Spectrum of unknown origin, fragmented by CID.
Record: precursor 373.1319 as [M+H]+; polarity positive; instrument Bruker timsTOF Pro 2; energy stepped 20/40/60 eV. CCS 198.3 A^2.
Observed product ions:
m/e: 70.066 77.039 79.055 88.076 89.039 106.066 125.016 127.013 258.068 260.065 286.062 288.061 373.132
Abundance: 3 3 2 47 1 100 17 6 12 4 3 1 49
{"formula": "C20H21ClN2O3", "smiles": "O=C(Cc1ccccc1Cl)Nc1ccc(CC(=O)N2CCOCC2)cc1"}
